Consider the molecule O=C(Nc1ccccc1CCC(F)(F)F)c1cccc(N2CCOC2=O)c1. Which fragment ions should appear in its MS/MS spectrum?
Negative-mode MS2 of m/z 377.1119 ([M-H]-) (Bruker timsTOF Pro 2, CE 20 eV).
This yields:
{148.056, 4} (C9H7FN-), {317.093, 9} (C19H13N2O3-), {330.103, 4}, {331.107, 4} (C18H14F3N2O-), {337.099, 7} (C19H14FN2O3-), {357.105, 100} (C19H15F2N2O3-), {377.111, 47} (C19H16F3N2O3-)
